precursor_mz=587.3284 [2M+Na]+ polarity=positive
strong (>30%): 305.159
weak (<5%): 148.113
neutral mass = 282.1692
formula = C13H22N4O3
fragments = 305.159 C13H22N4NaO3+
smiles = COC1CN(C(=O)CCn2ncn(C)c2=O)CCC1C
name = 1-[3-(3-methoxy-4-methylpiperidin-1-yl)-3-oxopropyl]-4-methyl-4,5-dihydro-1H-1,2,4-triazol-5-one
instrument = Bruker timsTOF Pro 2
collision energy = 60 eV
ccs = 237.8
